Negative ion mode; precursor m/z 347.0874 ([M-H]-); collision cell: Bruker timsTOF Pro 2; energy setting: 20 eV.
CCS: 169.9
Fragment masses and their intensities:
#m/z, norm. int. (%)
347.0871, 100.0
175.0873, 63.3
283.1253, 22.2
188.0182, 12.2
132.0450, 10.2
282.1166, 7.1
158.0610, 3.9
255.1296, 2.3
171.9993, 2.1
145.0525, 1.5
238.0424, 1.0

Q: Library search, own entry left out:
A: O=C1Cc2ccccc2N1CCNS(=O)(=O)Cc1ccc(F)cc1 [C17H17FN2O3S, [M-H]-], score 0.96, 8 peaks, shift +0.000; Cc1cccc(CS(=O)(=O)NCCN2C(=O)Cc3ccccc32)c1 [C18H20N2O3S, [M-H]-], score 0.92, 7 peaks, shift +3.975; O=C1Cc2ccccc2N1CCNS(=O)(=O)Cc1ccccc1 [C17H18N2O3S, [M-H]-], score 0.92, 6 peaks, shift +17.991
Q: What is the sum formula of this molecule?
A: C17H17FN2O3S
Q: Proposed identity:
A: 1-(3-fluorophenyl)-N-[2-(2-oxo-2,3-dihydro-1H-indol-1-yl)ethyl]methanesulfonamide
Q: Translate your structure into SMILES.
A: O=C1Cc2ccccc2N1CCNS(=O)(=O)Cc1cccc(F)c1
